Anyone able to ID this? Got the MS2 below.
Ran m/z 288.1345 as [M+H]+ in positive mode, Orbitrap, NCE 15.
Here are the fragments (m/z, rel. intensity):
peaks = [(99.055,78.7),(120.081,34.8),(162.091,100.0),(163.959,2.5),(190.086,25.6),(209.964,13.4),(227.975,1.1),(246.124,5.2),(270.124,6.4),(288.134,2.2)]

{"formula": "C15H17N3O3", "smiles": "CC(=O)NC(Cc1ccccc1)C(=O)Nc1cc(C)on1"}
